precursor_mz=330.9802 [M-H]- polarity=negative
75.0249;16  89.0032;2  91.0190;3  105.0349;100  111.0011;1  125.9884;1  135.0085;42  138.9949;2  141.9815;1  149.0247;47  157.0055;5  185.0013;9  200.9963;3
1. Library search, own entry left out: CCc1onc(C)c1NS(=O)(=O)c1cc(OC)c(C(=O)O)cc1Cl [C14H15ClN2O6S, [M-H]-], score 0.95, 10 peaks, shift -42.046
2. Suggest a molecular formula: C11H9ClN2O6S
3. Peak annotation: 185.0013 C8H6ClO3-, 157.0055 C7H6ClO2-, 149.0247 C8H5O3-, 135.0085 C7H3O3-, 105.0349 C7H5O-
4. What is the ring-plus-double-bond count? 8
5. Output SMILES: COc1cc(S(=O)(=O)Nc2cnoc2)c(Cl)cc1C(=O)O
6. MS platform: Bruker timsTOF Pro 2
7. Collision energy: 40 eV
8. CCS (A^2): 163.6
